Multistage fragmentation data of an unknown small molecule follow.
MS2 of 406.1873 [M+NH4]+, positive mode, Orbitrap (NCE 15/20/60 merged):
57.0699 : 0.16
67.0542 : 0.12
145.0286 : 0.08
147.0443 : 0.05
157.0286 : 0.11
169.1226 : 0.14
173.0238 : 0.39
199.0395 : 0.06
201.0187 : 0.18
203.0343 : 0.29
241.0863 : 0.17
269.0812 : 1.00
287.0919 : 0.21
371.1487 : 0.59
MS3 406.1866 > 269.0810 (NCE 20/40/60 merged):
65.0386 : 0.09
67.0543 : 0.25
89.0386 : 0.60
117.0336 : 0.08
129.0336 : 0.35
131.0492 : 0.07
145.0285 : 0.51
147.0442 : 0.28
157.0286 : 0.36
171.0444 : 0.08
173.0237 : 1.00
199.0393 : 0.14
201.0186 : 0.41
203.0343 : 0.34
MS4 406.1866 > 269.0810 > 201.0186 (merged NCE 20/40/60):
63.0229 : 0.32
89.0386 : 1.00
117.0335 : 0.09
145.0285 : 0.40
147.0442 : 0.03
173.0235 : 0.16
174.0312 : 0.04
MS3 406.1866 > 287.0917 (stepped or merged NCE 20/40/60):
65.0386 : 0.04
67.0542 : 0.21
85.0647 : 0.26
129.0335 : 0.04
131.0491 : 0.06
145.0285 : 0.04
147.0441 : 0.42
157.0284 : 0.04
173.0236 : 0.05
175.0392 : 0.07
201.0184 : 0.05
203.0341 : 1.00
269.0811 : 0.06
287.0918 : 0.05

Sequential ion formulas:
C21H28NO7+ -(C5H15NO3)-> C16H13O4+ -(C5H8)-> C11H5O4+
C21H28NO7+ -(C5H13NO2)-> C16H15O5+
Composition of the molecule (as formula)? C21H24O7
What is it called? Heraclenol 2'-O-isovalerate
What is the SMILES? CC(C)CC(=O)OC(COc1c2occc2cc2ccc(=O)oc12)C(C)(C)O
